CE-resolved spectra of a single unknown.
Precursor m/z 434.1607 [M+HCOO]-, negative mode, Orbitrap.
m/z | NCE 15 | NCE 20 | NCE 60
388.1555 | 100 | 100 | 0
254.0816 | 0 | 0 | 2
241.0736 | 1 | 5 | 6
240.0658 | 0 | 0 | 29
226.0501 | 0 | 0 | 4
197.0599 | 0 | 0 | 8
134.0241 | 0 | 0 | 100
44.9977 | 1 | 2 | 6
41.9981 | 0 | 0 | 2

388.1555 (C24H22NO4-) is most intense at low collision energy but is overtaken by 134.0241 (C7H4NO2-) at high collision energy.
FRAGMENTS: 388.1555 C24H22NO4-, 240.0658 C14H10NO3-, 134.0241 C7H4NO2-
FORMULA: C24H23NO4
SMILES: CCC(Oc1cccc(NC(=O)c2cccc(OC)c2)c1)C(=O)c1ccccc1
